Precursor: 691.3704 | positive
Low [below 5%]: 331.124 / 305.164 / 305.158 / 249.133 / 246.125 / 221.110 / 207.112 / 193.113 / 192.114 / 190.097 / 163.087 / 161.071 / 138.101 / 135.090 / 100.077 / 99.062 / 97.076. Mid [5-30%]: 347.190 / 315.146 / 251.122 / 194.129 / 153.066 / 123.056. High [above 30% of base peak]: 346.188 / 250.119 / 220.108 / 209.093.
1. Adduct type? [2M+H]+
2. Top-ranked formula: C17H23N5O3
3. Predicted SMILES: CCc1onc(C)c1NC(=O)C1CC(=O)N(C)C1c1cnn(C)c1C
4. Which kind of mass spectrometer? Bruker timsTOF Pro 2
5. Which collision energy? 40 eV
6. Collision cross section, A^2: 249.0
